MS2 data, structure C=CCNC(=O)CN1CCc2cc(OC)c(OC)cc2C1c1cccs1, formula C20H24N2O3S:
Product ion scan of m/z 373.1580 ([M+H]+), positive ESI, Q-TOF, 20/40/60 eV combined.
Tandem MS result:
97.011(42),
175.075(26),
176.074(28),
225.092(20),
259.080(100),
276.148(23),
289.156(44),
373.158(61)
CCS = 192.8
